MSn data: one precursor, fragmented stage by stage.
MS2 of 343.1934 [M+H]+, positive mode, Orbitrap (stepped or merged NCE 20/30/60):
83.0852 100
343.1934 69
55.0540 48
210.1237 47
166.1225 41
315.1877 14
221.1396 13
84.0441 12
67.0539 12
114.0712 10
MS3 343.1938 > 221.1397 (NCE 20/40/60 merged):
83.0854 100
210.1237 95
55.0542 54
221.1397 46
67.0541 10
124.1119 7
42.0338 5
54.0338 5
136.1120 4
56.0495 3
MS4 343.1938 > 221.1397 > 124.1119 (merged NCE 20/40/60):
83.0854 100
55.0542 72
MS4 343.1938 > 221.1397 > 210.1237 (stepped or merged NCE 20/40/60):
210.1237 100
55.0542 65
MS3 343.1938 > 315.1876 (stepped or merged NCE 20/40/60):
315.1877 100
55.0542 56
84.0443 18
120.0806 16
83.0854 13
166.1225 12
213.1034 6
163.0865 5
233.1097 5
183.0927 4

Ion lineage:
C16H25F2N4O2+ -(C5H8F2O)-> C11H17N4O+
C16H25F2N4O2+ -(N2)-> C16H25F2N2O2+
- Formula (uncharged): C16H24F2N4O2
- Which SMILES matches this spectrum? Cc1c(C(=O)N2CCC(F)(F)C(CO)C2)nnn1CC1CCCC1
